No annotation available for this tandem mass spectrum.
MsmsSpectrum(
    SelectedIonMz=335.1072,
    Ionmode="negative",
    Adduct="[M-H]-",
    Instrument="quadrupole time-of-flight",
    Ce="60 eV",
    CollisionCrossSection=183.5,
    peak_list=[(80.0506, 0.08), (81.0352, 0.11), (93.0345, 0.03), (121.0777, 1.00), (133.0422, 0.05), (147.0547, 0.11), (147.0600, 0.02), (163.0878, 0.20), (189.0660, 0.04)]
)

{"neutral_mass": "336.1144", "precursor_ion": "C16H19N2O4S-", "fragments": "163.0878 C9H11N2O-, 121.0777 C7H9N2-, 81.0352 C5H5O-", "formula": "C16H20N2O4S", "smiles": "CC(=O)Nc1cc(NC(=O)CC2(C(=O)O)CCSC2)ccc1C"}
